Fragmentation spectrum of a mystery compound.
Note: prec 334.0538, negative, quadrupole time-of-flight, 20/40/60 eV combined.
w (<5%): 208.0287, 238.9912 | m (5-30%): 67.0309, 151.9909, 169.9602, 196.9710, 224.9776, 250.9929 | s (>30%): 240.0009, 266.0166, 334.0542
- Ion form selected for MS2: [M-H]-
- Formula: C14H14ClN5OS
- Resolved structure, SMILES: COc1ccc(Cl)cc1-c1nnc(SCCn2cccn2)[nH]1
